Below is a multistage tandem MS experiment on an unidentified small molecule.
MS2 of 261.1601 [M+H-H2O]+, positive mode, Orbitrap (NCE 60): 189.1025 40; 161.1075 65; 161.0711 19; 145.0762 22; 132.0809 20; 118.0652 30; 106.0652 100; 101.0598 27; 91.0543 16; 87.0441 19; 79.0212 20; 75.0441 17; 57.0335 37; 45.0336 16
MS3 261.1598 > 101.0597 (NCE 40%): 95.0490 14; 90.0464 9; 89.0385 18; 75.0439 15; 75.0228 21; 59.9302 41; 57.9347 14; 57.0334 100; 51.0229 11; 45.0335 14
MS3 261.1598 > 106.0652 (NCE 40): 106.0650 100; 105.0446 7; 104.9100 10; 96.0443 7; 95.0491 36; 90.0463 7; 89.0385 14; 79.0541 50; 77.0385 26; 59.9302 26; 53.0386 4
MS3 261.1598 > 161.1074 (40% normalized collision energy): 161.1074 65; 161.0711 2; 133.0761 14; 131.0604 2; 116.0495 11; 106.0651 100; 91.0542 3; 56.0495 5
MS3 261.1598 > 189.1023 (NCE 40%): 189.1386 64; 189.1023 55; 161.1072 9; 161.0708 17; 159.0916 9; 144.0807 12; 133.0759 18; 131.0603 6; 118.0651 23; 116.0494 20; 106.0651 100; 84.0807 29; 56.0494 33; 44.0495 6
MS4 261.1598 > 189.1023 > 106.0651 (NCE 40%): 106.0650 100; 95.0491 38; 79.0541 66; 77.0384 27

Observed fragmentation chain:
C15H21N2O2+ -(C10H12N2)-> C5H9O2+
C15H21N2O2+ -(C8H13NO2)-> C7H8N+
C15H21N2O2+ -(C5H8O2)-> C10H13N2+
C15H21N2O2+ -(C4H8O)-> C11H13N2O+ -(C4H5NO)-> C7H8N+
1. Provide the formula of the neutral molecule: C15H22N2O3
2. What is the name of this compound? rac-(2R,3R)-N-{2-[(ethylamino)methyl]phenyl}-3-methyl-1,4-dioxane-2-carboxamide
3. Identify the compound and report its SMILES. C1(C(=O)Nc2ccccc2CNCC)OCCOC1C
